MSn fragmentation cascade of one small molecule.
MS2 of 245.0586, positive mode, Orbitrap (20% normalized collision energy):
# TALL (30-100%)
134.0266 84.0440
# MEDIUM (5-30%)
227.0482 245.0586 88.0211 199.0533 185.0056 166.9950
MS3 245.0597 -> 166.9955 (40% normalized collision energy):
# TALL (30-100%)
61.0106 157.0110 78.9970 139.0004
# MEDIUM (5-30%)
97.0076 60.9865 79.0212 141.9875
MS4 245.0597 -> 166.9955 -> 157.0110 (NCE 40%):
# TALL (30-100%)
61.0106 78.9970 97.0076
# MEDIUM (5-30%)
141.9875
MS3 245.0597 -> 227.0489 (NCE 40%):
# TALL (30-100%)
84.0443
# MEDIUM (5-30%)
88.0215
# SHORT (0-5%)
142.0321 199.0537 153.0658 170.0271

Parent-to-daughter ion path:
C9H13N2O4S+ -(H2O)-> C9H11N2O3S+
ADDUCT: [M+H]+
FORMULA: C9H12N2O4S
SMILES: O=C1CCC(C(=O)N2CSCC2C(=O)O)N1
NAME: Pidotimod
